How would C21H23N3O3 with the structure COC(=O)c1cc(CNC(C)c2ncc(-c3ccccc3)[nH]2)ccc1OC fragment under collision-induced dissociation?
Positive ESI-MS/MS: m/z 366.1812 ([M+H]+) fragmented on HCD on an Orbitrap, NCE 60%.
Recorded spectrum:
91.0537:125[C7H7+] 117.0568:22[C8H7N+] 118.0645:811[C8H8N+] 145.0755:37[C9H9N2+] 151.0383:34[C8H7O3+] 171.0910:999[C11H11N2+] 179.0697:159[C10H11O3+]
